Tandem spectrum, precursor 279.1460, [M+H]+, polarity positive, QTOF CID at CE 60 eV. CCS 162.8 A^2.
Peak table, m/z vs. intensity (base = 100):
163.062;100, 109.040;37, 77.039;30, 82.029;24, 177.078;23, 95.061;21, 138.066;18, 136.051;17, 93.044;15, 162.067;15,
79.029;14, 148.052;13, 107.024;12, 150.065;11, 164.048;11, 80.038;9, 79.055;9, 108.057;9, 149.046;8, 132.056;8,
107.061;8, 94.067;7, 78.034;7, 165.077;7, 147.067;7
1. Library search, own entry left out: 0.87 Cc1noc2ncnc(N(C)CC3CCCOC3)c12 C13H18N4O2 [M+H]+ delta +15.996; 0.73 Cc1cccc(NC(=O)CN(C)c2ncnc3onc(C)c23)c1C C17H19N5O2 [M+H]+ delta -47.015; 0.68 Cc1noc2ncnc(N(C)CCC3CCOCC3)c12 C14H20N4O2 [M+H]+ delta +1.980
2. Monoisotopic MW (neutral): 278.1379
3. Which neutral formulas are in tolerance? C13H18N4O3 (+3.0 ppm), C12H22O7 (+7.8 ppm), C10H22N4O3S (-9.1 ppm); 13 CHNOPSFCl formulas within 10 ppm
4. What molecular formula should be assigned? C13H18N4O3
5. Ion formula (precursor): C13H19N4O3+
6. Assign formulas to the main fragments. 177.078 C8H9N4O+; 163.062 C7H7N4O+; 77.039 C6H5+
7. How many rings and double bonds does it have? 7
8. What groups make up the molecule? alcohol, pyrimidine
9. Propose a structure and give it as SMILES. Cc1noc2ncnc(N(C)CC3(O)CCOCC3)c12
10. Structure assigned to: 4-{[methyl({3-methyl-[1,2]oxazolo[5,4-d]pyrimidin-4-yl})amino]methyl}oxan-4-ol
